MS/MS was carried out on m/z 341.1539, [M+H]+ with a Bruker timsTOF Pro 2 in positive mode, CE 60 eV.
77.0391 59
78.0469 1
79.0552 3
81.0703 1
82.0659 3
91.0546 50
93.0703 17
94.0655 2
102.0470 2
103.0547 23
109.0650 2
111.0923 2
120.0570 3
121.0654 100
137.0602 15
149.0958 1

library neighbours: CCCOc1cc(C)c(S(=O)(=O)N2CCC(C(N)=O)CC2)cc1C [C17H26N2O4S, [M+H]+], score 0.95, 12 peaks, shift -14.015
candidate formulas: C9H21F5N6S (-0.7 ppm), C24H20O2 (+0.9 ppm), C16H24N2O4S (+2.8 ppm), C18H22F2O4 (-5.9 ppm); 61 CHNOPSFCl formulas within 10 ppm
formula: C16H24N2O4S
smiles: CCOc1cc(C)c(S(=O)(=O)N2CCC(C(N)=O)CC2)cc1C
